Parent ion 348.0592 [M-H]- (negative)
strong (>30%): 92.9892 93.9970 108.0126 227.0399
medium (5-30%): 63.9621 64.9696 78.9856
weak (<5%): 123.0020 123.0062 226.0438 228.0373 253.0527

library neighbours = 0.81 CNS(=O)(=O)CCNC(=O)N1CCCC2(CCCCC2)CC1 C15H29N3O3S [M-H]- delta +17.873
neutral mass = 349.0667
formula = C14H15N5O2S2
precursor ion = C14H14N5O2S2-
fragments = 227.0399 C11H7N4S-, 108.0126 C2H6NO2S-, 93.9970 CH4NO2S-
groups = sulfonamide; pyridine; thiophene; pyrimidine
smiles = CNS(=O)(=O)CCNc1nc(-c2ccccn2)nc2sccc12
name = N-methyl-2-{[2-(pyridin-2-yl)thieno[2,3-d]pyrimidin-4-yl]amino}ethane-1-sulfonamide
instrument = Bruker timsTOF Pro 2
collision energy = 40 eV
ccs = 179.6
